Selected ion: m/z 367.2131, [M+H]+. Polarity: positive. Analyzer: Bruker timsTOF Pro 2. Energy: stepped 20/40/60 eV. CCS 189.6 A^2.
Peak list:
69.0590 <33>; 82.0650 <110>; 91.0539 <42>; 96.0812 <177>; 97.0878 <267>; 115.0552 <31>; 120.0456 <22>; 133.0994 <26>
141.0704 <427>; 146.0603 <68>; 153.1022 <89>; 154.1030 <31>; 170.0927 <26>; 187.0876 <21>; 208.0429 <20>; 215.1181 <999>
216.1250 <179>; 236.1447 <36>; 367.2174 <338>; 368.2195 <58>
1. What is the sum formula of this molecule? C21H26N4O2
2. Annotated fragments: 215.1181 C13H15N2O+; 153.1022 C8H13N2O+; 97.0878 C6H11N+; 96.0812 C6H10N+; 82.0650 C5H8N+
3. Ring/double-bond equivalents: 11
4. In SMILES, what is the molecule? C(CN1CCC(Oc2ccnc(CN(C)C)c2)C1)Oc1ccccc1C#N
5. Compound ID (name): 2-{2-[3-({2-[(dimethylamino)methyl]pyridin-4-yl}oxy)pyrrolidin-1-yl]ethoxy}benzonitrile
